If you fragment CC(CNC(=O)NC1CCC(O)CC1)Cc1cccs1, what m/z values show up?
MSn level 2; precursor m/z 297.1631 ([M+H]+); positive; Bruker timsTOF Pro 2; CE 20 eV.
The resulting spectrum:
81.070 31
97.011 70
116.107 80
139.058 450
156.084 999
297.163 145
